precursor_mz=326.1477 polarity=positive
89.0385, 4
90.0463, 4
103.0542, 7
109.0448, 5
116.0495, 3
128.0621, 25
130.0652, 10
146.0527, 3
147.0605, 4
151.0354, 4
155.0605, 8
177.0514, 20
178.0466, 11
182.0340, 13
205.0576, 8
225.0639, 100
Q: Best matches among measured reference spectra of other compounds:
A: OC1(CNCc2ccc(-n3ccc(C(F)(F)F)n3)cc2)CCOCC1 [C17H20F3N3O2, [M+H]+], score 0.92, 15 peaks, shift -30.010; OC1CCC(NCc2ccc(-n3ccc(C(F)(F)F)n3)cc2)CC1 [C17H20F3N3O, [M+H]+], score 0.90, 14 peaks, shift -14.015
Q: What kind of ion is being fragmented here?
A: [M+H]+
Q: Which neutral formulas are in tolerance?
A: C16H18F3N3O (+0.7 ppm), C10H20FN5O6 (+2.0 ppm), C10H23N5O5S (-4.8 ppm); 21 CHNOPSFCl formulas within 5 ppm
Q: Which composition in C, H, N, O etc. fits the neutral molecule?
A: C16H18F3N3O
Q: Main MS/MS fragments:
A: 225.0639 C11H8F3N2+; 205.0576 C11H7F2N2+; 178.0466 C10H6F2N+; 155.0605 C10H7N2+; 130.0652 C9H8N+; 116.0495 C8H6N+; 103.0542 C8H7+; 89.0385 C7H5+
Q: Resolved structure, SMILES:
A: FC(F)(F)c1ccn(-c2ccc(CNC3CCOCC3)cc2)n1
Q: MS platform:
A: Orbitrap ID-X
Q: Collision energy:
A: 60% (normalized)
